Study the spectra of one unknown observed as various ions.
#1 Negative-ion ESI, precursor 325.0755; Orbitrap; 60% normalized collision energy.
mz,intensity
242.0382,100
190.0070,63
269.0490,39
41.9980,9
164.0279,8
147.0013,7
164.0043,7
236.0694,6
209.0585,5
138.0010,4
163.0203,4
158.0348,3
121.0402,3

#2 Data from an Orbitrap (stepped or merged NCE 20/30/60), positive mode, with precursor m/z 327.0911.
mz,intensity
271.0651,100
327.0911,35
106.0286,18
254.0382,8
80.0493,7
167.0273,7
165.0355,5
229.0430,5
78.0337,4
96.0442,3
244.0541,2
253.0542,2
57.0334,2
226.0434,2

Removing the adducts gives 326.0828 from 325.0755 as [M-H]-; 326.0838 from 327.0911 as [M+H]+.
Molecular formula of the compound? C16H14N4O2S. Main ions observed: from the [M-H]- precursor, 269.0490 C13H9N4OS-, 190.0070 C8H4N3OS-, 164.0279 C7H6N3S-, 147.0013 C7H3N2S-, 41.9980 CNO-. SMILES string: CCC(=O)Nc1nc2ccc(NC(=O)c3cccnc3)cc2s1. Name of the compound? N-[2-(propionylamino)-1,3-benzothiazol-6-yl]nicotinamide.
